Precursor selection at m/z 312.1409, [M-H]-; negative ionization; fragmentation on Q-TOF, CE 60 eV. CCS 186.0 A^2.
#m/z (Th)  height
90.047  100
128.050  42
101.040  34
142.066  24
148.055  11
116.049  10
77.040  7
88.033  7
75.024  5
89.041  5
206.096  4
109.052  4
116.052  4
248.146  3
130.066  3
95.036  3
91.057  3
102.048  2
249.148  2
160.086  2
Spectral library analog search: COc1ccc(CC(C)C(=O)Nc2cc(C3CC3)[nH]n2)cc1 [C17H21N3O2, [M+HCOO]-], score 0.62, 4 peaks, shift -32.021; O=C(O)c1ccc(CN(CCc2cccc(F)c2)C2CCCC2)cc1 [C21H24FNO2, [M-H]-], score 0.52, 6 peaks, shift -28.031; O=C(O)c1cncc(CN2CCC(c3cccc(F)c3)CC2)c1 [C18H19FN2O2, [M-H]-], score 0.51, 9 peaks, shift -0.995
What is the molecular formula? C19H20FNO2
Elemental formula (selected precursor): C19H19FNO2-
Anyone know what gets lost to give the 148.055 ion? C10H12O2
Structure, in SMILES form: O=C(O)c1ccc(CN(CCc2ccc(F)cc2)C2CC2)cc1
